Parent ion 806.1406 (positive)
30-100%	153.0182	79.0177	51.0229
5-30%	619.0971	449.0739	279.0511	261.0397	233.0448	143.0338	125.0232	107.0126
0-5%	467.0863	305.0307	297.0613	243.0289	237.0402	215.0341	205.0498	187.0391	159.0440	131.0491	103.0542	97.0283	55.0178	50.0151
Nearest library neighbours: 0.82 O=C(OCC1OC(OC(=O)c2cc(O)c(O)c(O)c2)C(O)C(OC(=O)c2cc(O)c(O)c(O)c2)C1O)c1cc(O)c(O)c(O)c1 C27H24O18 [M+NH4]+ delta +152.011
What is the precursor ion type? [M+NH4]+
What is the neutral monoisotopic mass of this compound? 788.1072
What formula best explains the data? C34H28O22
Looking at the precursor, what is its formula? C34H32NO22+
What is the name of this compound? 1,2,4,6-tetragalloylglucose
SMILES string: O=C(OCC1OC(OC(=O)c2cc(O)c(O)c(O)c2)C(OC(=O)c2cc(O)c(O)c(O)c2)C(O)C1OC(=O)c1cc(O)c(O)c(O)c1)c1cc(O)c(O)c(O)c1
MS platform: Orbitrap ID-X, MSn scans merged into one pseudo-MS2
Which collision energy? NCE 15/20/40/60 merged
